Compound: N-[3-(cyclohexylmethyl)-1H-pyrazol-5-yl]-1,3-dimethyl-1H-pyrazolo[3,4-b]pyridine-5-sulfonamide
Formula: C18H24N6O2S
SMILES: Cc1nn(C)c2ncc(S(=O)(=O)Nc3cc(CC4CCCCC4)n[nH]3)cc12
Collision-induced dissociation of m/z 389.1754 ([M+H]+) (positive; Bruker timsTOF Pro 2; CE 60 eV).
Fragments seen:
96.056:100 97.064:75 146.072:53 147.079:27 148.087:27 200.094:17 119.061:12 66.034:11 134.072:10 214.109:7 227.105:7 194.039:7
CCS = 204.4
